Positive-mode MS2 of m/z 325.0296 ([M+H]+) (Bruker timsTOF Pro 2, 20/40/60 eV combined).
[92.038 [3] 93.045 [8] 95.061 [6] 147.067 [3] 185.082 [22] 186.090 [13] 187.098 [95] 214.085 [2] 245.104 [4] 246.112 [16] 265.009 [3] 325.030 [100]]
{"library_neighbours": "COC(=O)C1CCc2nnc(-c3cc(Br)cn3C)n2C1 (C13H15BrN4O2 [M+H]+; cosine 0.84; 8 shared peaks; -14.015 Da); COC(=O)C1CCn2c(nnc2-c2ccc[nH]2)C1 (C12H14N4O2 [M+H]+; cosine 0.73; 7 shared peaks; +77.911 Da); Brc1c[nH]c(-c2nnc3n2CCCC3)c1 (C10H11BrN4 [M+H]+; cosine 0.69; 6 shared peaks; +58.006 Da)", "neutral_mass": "324.0222", "formula": "C12H13BrN4O2", "smiles": "COC(=O)C1CCn2c(nnc2-c2cc(Br)c[nH]2)C1", "name": "methyl 3-(4-bromo-1H-pyrrol-2-yl)-5H,6H,7H,8H-[1,2,4]triazolo[4,3-a]pyridine-7-carboxylate"}
